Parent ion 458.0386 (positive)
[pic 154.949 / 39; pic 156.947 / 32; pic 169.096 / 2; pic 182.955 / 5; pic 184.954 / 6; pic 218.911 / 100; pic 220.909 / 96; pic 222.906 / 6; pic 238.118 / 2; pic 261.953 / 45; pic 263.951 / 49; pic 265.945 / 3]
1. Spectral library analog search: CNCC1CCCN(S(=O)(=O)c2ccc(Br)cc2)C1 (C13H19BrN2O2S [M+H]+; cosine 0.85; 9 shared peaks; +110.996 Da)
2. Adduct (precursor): [M+H]+
3. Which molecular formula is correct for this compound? C17H20BrN3O5S
4. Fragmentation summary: 261.953 C8H9BrNO2S+; 218.911 C6H4BrO2S+; 154.949 C6H4Br+
5. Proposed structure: O=S(=O)(c1ccc(Br)cc1)N(C)CC(=O)N1CC2(C)C(=O)NC(=O)C2(C)C1
6. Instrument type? Bruker timsTOF Pro 2
7. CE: 40 eV
8. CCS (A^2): 196.8
